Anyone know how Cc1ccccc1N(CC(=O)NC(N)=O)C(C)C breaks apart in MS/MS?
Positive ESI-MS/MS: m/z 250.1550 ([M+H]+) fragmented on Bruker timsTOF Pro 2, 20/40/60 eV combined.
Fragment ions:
91.055 (22, C7H7+), 93.070 (4, C7H9+), 120.081 (100, C8H10N+), 162.128 (12, C11H16N+), 165.103 (4, C9H13N2O+), 191.082 (17, C10H11N2O2+), 207.150 (3, C12H19N2O+), 233.129 (21, C13H17N2O2+)
CCS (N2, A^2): 157.9
